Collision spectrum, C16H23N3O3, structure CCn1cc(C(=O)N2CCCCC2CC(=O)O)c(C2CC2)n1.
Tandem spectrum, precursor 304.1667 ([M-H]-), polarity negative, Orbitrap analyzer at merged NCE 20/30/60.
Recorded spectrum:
                 Mass    relative abundance            annotation
-----------------------------------------------------------------
               41.998                     4                  CNO-
              106.053                     7               C6H6N2-
              107.061                    21               C6H7N2-
              135.092                     8              C8H11N2-
              178.098                    11             C9H12N3O-
              260.177                   100            C15H22N3O-
              304.167                    74           C16H22N3O3-
